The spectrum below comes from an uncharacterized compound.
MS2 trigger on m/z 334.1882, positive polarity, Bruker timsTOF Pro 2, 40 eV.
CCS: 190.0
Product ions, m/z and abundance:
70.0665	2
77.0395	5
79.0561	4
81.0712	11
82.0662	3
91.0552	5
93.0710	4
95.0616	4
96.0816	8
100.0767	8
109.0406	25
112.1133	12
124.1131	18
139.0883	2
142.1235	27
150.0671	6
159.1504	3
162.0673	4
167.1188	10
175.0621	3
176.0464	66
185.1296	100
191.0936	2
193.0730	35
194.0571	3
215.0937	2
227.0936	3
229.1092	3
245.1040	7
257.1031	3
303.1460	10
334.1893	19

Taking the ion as [M+H]+, the neutral mass is 334.1882 - 1.0073 = 333.1809 Da.
10 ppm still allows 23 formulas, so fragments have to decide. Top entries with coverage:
C16H23N5O3 +2.5 ppm, 98%
C11H24ClN9O +5.1 ppm, 93%
C14H22F3N5O +9.8 ppm, 95%
The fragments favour C16H23N5O3 (+2.5 ppm; RDBE 8).
My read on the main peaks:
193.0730 C8H9N4O2+, loss of C8H15NO
185.1296 C9H17N2O2+, loss of C7H7N3O
176.0464 C8H6N3O2+, loss of C8H18N2O
142.1235 C8H16NO+, loss of C8H8N4O2
124.1131 C8H14N+, loss of C8H10N4O3
112.1133 C7H14N+, loss of C9H10N4O3
81.0712 C6H9+, loss of C10H15N5O3
Give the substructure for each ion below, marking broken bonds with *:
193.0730 *NC(=O)c1cc(-c2ccn(C)n2)on1
185.1296 *C(=O)NC1(CCO)CCN(C)CC1
176.0464 *C(=O)c1cc(-c2ccn(C)n2)on1
142.1235 *C1(CCO)CCN(C)CC1
Formula C16H23N5O3 - structure C1(CCO)(NC(=O)c2cc(-c3ccn(C)n3)on2)CCN(C)CC1.
